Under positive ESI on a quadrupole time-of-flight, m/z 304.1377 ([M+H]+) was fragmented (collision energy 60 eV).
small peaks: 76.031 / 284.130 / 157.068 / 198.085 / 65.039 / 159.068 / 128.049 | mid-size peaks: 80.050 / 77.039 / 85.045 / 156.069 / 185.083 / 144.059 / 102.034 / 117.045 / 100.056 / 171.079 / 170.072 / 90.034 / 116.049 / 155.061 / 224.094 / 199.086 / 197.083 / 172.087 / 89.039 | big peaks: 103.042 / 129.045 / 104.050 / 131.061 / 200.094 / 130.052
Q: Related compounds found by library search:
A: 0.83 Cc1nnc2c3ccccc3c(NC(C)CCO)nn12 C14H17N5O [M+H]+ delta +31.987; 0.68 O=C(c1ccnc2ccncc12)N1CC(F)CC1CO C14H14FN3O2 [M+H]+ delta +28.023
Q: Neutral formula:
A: C15H15F2N5
Q: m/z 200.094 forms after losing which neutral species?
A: C5H6F2
Q: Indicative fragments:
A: 77.039 = phenyl
Q: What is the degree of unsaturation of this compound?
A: 10
Q: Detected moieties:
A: benzene ring
Q: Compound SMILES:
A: n12nc(NC3CCC(F)(F)C3)c3ccccc3c1nnc2C
